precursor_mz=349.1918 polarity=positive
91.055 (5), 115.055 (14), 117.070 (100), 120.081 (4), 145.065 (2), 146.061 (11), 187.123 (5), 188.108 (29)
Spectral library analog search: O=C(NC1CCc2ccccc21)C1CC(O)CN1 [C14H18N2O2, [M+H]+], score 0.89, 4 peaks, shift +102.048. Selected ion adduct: [M+H]+. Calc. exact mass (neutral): 348.1838. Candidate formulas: C15H29F4O2P (+1.1 ppm), C22H24N2O2 (+2.1 ppm), C16H26F2N2O4 (-4.4 ppm); 41 CHNOPSFCl formulas within 10 ppm. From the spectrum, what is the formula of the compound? C22H24N2O2. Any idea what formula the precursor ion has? C22H25N2O2+. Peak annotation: 188.108 C12H14NO+, 146.061 C9H8NO+, 117.070 C9H9+, 115.055 C9H7+, 91.055 C7H7+. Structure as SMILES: O=C(CCCNC(=O)C1(c2ccccc2)CC1)N1Cc2ccccc2C1. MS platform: Bruker timsTOF Pro 2. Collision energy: 40 eV. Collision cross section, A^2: 191.9.
